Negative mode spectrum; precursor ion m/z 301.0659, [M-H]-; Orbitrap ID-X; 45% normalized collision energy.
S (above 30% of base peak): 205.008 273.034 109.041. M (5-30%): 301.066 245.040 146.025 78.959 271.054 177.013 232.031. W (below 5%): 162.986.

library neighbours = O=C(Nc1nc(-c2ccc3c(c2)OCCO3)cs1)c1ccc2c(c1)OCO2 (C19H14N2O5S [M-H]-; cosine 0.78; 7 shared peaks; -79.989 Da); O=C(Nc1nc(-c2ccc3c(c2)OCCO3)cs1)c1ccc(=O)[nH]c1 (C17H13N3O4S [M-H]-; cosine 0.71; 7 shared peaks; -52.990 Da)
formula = C15H14N2O3S
groups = amide, benzene ring, thiazole
name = N-[4-(2,3-dihydro-1,4-benzodioxin-6-yl)-1,3-thiazol-2-yl]cyclopropanecarboxamide
smiles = O=C(Nc1nc(-c2ccc3c(c2)OCCO3)cs1)C1CC1
